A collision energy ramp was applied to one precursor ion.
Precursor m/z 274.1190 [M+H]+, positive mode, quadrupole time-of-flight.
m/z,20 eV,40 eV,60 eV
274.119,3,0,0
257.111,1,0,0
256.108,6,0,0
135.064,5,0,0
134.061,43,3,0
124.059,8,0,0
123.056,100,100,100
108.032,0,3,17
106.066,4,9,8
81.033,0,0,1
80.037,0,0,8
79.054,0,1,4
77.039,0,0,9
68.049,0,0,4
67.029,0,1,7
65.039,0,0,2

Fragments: 134.061 C8H8NO+, 123.056 C6H7N2O+, 108.032 C5H4N2O+
Formula: C14H15N3O3
Smiles: CCc1cc(C(=O)Nc2ccc(C)c(C(=O)O)c2)n[nH]1
Name: 5-(5-ethyl-1H-pyrazole-3-amido)-2-methylbenzoic acid
